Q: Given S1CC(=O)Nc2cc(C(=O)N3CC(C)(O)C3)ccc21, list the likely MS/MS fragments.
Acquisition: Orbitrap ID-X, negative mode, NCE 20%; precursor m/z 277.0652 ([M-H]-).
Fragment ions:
High [over 30%] | 206.0276 [C10H8NO2S-], 261.0334 [C12H9N2O3S-], 277.0647 [C13H13N2O3S-]
Mid [5 to 30%] | 178.0327 [C9H8NOS-], 205.0197 [C10H7NO2S-], 219.0228 [C10H7N2O2S-], 220.0307 [C10H8N2O2S-], 249.0698 [C12H13N2O2S-], 259.0541 [C13H11N2O2S-], 262.0414 [C12H10N2O3S-], 275.0492
Low [up to 5%] | 57.0341 [C3H5O-], 112.0398 [C5H6NO2-], 164.0170 [C8H6NOS-], 247.0539 [C12H11N2O2S-]
